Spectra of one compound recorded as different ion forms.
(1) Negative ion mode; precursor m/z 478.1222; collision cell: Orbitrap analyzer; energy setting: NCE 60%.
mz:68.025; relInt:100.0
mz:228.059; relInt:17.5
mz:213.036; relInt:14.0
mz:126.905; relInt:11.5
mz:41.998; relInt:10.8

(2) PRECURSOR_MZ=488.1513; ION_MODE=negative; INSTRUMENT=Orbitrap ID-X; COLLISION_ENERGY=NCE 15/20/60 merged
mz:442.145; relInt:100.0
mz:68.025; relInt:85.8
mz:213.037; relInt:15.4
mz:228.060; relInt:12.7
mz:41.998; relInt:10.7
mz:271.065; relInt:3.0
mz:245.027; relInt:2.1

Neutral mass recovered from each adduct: 443.1528 from 478.1222 as [M+Cl]-; 443.1531 from 488.1513 as [M+HCOO]-.
So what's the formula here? C23H21N7OS. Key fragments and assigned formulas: from the [M+HCOO]- precursor, 442.145 C23H20N7OS-, 271.065 C13H11N4OS-, 228.060 C12H10N3S-, 68.025 C2H2N3-, 41.998 CNO-. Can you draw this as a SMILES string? n1c(C)c2c(C(=O)NCc3ccccc3Cn3cncn3)cc(-c3cccs3)nc2n1C.
